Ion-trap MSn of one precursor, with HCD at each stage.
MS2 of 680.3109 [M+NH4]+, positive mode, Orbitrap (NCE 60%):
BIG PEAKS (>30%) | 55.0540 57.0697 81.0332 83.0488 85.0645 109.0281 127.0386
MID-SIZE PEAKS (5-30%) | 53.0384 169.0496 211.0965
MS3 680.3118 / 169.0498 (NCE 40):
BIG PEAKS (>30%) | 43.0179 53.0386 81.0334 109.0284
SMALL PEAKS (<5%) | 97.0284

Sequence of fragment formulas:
C30H50NO16+, minus C22H41NO12 gives C8H9O4+
{"formula": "C30H46O16", "smiles": "CC=C(C)C(=O)OC1C(OC2(COC(=O)CC(C)C)OC(COC(=O)C(C)C)C(OC(C)=O)C2O)OC(COC(C)=O)C(O)C1O"}
